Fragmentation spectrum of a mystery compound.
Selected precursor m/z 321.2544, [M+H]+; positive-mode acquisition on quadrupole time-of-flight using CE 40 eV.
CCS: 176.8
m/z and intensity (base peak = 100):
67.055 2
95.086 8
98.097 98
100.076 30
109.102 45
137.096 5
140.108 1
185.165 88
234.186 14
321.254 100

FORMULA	C19H32N2O2
SMILES	O=C(CC1CC2CCC1C2)N1CCCC(CN2CCOCC2)C1
